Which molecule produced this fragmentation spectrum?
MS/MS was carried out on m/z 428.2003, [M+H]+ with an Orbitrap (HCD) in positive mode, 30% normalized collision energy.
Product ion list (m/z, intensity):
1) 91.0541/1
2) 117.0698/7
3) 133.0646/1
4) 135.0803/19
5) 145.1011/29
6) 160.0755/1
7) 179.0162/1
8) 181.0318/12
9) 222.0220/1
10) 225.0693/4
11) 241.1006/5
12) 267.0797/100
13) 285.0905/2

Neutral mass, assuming [M+H]+: 428.2003 - 1.0073 = 427.1930 Da.
Elemental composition C23H29N3O3S (+0.1 ppm, RDBE 11), picked from 61 formulas within 5 ppm.
Diagnostic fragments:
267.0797 C12H15N2O3S+, loss of C11H15N
241.1006 C11H17N2O2S+, loss of C12H13NO
225.0693 C10H13N2O2S+, loss of C13H17NO
181.0318 C9H9O2S+, loss of C14H21N3O
145.1011 C11H13+, loss of C12H17N3O3S
117.0698 C9H9+, loss of C14H21N3O3S
Substructure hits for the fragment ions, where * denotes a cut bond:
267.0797 *C(=O)N1CCc2c(cccc2S(=O)(=O)N(C)C)C1
241.1006 *N1CCc2c(cccc2S(=O)(=O)N(C)C)C1
145.1011 *CC1(Cc2ccccc2)CC1
In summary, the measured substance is CN(C)S(=O)(=O)c1cccc2c1CCN(C(=O)NCC1(Cc3ccccc3)CC1)C2, of composition C23H29N3O3S.
